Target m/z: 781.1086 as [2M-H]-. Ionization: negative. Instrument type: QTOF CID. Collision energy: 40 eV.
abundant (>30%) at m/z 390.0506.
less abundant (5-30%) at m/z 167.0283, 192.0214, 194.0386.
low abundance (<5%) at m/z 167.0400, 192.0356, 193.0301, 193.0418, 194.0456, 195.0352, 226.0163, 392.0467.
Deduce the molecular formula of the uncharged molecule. C16H14FN5O2S2
Structural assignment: n1c(SCc2nnc(C(=O)Nc3ccc(F)cc3)s2)nc(C)c(C)c1O
Q: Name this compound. N-(4-fluorophenyl)-5-{[(4-hydroxy-5,6-dimethylpyrimidin-2-yl)sulfanyl]methyl}-1,3,4-thiadiazole-2-carboxamide
